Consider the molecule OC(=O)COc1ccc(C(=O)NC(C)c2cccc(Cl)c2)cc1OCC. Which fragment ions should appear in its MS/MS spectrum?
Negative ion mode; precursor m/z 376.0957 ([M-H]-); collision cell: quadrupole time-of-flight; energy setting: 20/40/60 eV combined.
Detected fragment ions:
high (> 30 %):
289.0512,318.0910
mid (5–30 %):
109.0293,150.0199,290.0595
low (≤ 5 %):
106.0295,108.0216,136.0170
CCS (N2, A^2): 202.1
